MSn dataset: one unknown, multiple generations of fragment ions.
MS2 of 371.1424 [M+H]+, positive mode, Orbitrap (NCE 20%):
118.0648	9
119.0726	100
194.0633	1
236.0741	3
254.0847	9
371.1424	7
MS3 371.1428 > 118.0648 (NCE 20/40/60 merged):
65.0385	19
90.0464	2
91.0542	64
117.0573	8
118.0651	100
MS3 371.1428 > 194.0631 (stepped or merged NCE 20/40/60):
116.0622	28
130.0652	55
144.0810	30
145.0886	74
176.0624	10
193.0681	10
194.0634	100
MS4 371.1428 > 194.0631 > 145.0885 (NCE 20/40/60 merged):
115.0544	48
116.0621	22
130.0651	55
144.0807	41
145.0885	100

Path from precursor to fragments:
C20H23N2O3S+ -(C12H15NO3S)-> C8H8N+
C20H23N2O3S+ -(C10H11NO2)-> C10H12NOS+ -(HOS)-> C10H11N+
Question: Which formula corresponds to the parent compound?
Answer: C20H22N2O3S
Question: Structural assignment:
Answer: CC(=O)N1CCc2ccc(S(=O)(=O)N3CCc4ccccc43)cc2CC1
